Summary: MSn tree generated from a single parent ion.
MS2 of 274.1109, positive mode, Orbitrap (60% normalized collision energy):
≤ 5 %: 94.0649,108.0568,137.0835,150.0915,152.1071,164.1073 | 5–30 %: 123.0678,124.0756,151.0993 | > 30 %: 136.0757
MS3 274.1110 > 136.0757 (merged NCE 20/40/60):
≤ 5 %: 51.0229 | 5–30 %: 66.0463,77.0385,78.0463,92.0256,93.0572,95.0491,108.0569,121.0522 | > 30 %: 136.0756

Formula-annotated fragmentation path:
C12H20NO4S+ -(C4H10O3S)-> C8H10NO+
What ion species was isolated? [M+H]+. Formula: C12H19NO4S. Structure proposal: c1(OC)cccc(N(CC)CCCS(=O)(=O)O)c1.
